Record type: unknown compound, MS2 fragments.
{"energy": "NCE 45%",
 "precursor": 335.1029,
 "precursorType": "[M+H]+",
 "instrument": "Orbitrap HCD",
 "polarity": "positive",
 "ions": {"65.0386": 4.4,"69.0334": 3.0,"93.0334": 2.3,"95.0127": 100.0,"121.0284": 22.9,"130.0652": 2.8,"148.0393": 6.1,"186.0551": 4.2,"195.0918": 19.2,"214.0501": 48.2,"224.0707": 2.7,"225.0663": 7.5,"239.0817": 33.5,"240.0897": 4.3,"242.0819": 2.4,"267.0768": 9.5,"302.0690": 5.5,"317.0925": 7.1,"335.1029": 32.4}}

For [M+H]+ the neutral molecule weighs 335.1029 - 1.0073 = 334.0956.
Mass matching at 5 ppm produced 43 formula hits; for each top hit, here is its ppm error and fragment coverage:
C10H16FN6O4P +0.5 ppm, 100%
C19H14N2O4 +0.8 ppm, 100%
C9H12F2N8O4 +2.0 ppm, 100%
Candidate C19H14N2O4 preferred (+0.8 ppm, RDBE 14); candidates such as C9H12F2N8O4 achieve the same coverage only with more heteroatom kinds.
Here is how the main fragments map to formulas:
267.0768 C15H11N2O3+, loss of C4H4O
239.0817 C14H11N2O2+, loss of C5H4O2
225.0663 C13H9N2O2+, loss of C6H6O2
214.0501 C12H8NO3+, loss of C7H7NO
195.0918 C13H11N2+, loss of C6H4O4
121.0284 C7H5O2+, loss of C12H10N2O2
95.0127 C5H3O2+, loss of C14H12N2O2
Each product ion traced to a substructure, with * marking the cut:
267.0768 *C(=O)Nc1ccc2c(c1)C(=O)N(C)c1ccccc1O2
239.0817 *Nc1ccc2c(c1)C(=O)N(C)c1ccccc1O2
225.0663 *Nc1ccc2c(c1)C(=O)N(*)c1ccccc1O2
214.0501 *C(=O)c1cc(NC(=O)c2ccco2)ccc1*
So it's o1cccc1C(=O)Nc1ccc2c(c1)C(=O)N(C)c1ccccc1O2, which fits C19H14N2O4.
